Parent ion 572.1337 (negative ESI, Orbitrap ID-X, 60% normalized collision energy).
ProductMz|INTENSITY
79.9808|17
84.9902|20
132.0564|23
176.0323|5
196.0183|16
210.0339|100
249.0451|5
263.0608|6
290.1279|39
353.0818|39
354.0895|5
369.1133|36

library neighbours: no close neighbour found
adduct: [M-H]-
candidate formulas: C25H22F3N7O4S (+0.6 ppm), C26H30ClF2NO7S (+1.8 ppm), C14H31Cl2F6N9S2 (-2.7 ppm), C27H35Cl2FNO3PS (-4.6 ppm); 344 CHNOPSFCl formulas within 5 ppm
formula: C25H22F3N7O4S
fragments: 263.0608 C11H11N4O2S-; 249.0451 C10H9N4O2S-; 132.0564 C7H6N3-; 84.9902 CF3O-; 79.9808 H2NO2S-
class: Organic nitrogen compounds > Organonitrogen compounds > Amines
smiles: CN(c1ccc(NC(=O)Nc2ccc(OC(F)(F)F)cc2)cc1)c1ccnc(Nc2cccc(S(N)(=O)=O)c2)n1
